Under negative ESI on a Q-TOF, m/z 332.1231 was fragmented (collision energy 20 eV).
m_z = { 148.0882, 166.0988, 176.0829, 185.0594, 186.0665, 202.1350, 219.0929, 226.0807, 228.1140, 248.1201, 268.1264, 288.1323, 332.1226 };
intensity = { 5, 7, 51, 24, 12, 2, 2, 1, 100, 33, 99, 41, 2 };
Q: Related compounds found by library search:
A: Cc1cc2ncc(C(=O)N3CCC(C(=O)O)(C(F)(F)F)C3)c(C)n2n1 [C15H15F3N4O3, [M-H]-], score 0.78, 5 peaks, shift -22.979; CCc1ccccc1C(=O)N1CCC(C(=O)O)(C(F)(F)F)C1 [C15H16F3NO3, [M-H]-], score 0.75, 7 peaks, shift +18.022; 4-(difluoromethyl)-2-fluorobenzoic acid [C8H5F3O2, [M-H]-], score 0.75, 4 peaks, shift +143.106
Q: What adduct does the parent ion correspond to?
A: [M-H]-
Q: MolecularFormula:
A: C14H18F3N3O3
Q: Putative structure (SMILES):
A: Cc1c(C(=O)N2CCC(C(=O)O)(C(F)(F)F)C2)cnn1C(C)C
